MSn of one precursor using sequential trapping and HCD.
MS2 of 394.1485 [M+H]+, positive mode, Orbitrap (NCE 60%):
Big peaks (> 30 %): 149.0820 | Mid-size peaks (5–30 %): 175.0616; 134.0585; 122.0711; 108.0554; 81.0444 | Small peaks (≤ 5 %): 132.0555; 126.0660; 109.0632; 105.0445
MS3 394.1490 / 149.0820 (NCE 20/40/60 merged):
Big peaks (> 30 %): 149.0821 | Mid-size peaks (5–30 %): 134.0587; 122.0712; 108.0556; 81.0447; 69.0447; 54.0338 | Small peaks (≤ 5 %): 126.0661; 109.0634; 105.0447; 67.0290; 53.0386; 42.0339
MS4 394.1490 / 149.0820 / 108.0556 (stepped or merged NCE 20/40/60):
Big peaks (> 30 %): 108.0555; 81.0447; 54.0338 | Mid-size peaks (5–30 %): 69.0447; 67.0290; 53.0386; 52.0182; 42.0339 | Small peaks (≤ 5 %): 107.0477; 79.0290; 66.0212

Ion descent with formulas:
C18H19F3N5O2+, minus C11H10F3NO2 gives C7H9N4+, minus C2H3N gives C5H6N3+
FORMULA: C18H18F3N5O2
SMILES: Cc1cc2nccc(NC(=O)NCc3ccc(COCC(F)(F)F)cc3)n2n1
